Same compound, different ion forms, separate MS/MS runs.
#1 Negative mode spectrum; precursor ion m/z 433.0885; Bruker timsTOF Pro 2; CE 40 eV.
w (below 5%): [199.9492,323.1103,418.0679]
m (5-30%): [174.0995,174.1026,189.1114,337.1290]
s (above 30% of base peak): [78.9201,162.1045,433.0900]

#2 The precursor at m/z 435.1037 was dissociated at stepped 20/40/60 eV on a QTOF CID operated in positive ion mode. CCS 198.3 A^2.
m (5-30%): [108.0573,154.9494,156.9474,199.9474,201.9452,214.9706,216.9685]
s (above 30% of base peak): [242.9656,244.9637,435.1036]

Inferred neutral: 434.0958 from 433.0885 as [M-H]-, 434.0964 from 435.1037 as [M+H]+
What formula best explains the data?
C19H23BrN4O3
Note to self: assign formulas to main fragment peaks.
from the [M-H]- precursor, 337.1290 C18H17N4O3-, 174.1026 C10H12N3-, 162.1045 C9H12N3-, 78.9201 Br-
Any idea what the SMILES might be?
COc1cc(C(=O)N2CCC(c3n[nH]c(C4CC4)n3)CC2)cc(OC)c1Br
Name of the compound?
1-(4-bromo-3,5-dimethoxybenzoyl)-4-(5-cyclopropyl-1H-1,2,4-triazol-3-yl)piperidine
